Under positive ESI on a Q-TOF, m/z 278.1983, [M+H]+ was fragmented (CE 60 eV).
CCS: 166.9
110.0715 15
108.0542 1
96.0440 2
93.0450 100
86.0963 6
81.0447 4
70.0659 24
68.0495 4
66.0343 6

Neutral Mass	277.1903
Candidate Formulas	C14H23N5O (+2.8 ppm), C13H28ClN3O (-3.8 ppm), C13H27NO5 (+7.6 ppm), C11H27N5OS (-9.4 ppm); 7 CHNOPSFCl formulas within 10 ppm
Formula	C14H23N5O
Precursor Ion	C14H24N5O+
Fragments	110.0715 C5H8N3+, 93.0450 C5H5N2+, 86.0963 C5H12N+, 70.0659 C4H8N+, 66.0343 C4H4N+
Groups	tertiary amine, urea
Smiles	CC(C)(C)N1CCC1CNC(=O)NCc1cnccn1
Name	3-[(1-tert-butylazetidin-2-yl)methyl]-1-[(pyrazin-2-yl)methyl]urea
